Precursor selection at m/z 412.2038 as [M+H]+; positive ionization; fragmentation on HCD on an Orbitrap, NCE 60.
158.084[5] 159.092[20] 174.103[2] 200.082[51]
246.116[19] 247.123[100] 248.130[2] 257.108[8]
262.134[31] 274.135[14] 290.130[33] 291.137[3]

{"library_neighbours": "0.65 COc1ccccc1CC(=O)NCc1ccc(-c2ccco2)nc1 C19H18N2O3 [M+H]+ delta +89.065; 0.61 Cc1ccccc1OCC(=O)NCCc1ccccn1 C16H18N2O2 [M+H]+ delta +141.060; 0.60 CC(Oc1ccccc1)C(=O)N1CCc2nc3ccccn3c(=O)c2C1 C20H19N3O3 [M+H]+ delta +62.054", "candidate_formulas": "C11H26F5N9S (+3.2 ppm), C14H31FN7O2PS (-4.0 ppm), C26H25N3O2 (+4.5 ppm), C18H26F5N3O2 (+4.9 ppm); 46 CHNOPSFCl formulas within 5 ppm", "formula": "C26H25N3O2", "fragments": "290.130 C18H16N3O+; 262.134 C17H16N3+; 247.123 C17H15N2+; 200.082 C11H10N3O+; 159.092 C10H11N2+", "smiles": "CCc1ccc(OCc2ccccc2C(=O)Nc2ccc3nc(C)cc(N)c3c2)cc1"}
